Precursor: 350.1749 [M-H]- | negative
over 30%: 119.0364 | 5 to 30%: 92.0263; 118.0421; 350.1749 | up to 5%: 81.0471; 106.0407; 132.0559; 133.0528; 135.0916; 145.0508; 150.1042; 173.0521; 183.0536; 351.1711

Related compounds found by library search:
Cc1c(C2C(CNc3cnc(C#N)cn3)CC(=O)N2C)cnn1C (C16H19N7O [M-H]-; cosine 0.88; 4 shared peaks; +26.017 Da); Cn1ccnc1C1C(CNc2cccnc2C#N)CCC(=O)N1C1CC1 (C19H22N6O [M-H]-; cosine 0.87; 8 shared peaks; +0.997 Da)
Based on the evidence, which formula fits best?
C18H21N7O
Calculated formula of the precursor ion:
C18H20N7O-
Can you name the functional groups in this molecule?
lactam; nitrile; imidazole; pyrimidine
Proposed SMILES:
Cn1ccnc1C1C(CNc2nccc(C#N)n2)CCC(=O)N1C1CC1
Instrument:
Bruker timsTOF Pro 2
Energy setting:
40 eV
Collision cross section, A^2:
185.2
